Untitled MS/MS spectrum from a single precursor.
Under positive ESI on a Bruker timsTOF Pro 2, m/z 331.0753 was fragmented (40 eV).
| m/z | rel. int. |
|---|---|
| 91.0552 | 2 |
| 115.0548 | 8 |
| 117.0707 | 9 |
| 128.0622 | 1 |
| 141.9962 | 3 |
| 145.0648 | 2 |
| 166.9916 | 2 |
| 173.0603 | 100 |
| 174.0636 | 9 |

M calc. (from [M+H]+): 331.0753 - 1.0073 = 330.0680 Da
The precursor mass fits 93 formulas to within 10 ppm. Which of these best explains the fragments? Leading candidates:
C16H14N2O4S +1.8 ppm, 100%
C14H19O5PS -3.2 ppm, 100%
C9H9ClF2N10 +3.6 ppm, 100%
C16H14N2O4S and C14H19O5PS explain the fragments about equally well. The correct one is C16H14N2O4S (+1.8 ppm, RDBE 11).
So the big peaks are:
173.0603 C11H9O2+, loss of C5H6N2O2S
117.0707 C9H9+, loss of C7H6N2O4S
115.0548 C9H7+, loss of C7H8N2O4S
Which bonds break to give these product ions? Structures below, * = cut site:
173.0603 *C(=O)c1oc2c(C)cccc2c1C
Output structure Cc1c(C(=O)NCc2nc(C(=O)O)cs2)oc2c(C)cccc12, formula C16H14N2O4S.
